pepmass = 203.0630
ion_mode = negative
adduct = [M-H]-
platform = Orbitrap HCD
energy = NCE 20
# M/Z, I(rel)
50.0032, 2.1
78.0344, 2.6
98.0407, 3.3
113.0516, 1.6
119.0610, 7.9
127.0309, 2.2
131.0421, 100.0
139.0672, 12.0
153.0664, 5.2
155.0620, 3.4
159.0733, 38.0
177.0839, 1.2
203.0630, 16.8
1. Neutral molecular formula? C8H10F2N2O2
2. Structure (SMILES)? CCn1nc(C)c(C(=O)O)c1C(F)F
